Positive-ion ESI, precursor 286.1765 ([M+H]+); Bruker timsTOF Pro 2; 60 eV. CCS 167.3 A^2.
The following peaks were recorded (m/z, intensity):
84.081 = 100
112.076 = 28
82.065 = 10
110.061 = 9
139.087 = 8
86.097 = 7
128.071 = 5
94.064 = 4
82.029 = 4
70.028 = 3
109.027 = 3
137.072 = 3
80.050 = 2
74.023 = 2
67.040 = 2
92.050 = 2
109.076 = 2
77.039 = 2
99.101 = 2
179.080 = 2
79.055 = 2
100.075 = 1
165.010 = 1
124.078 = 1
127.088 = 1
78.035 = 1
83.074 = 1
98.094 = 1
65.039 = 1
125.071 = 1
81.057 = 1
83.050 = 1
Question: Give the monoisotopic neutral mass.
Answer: 285.1689
Question: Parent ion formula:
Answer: C13H24N3O4+
Question: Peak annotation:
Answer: 139.087 C7H11N2O+, 128.071 C6H10NO2+, 112.076 C6H10NO+, 110.061 C6H8NO+, 94.064 C6H8N+, 86.097 C5H12N+, 84.081 C5H10N+, 82.065 C5H8N+
Question: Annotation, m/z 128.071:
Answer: C6H10NO2+
Question: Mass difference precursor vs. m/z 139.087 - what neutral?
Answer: C6H13NO3
Question: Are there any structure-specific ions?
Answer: 86.097 = leucine/isoleucine immonium, 84.081 = tetrahydropyridinium (piperidine type)
Question: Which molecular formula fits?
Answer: C13H23N3O4
Question: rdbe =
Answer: 4
Question: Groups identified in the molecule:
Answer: carboxylic acid; amide; urea; piperidine
Question: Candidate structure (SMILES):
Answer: CCC(C)C(NC(=O)C1CCCN(C(N)=O)C1)C(=O)O
